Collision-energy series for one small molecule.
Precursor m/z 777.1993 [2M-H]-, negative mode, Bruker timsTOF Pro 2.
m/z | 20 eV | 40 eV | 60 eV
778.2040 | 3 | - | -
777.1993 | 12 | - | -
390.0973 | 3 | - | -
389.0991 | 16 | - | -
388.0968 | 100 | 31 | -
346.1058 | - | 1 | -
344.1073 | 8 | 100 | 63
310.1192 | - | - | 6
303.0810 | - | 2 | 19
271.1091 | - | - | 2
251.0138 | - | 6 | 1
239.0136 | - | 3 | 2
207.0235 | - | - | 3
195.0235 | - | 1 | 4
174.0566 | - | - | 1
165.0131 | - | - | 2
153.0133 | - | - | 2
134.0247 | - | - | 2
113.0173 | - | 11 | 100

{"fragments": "344.1073 C17H18N3O3S-, 113.0173 C4H5N2S-", "formula": "C18H19N3O5S", "name": "2-({[1-(2-ethoxyphenyl)-5-oxopyrrolidin-3-yl]formamido}methyl)-1,3-thiazole-4-carboxylic acid", "smiles": "CCOc1ccccc1N1CC(C(=O)NCc2nc(C(=O)O)cs2)CC1=O"}
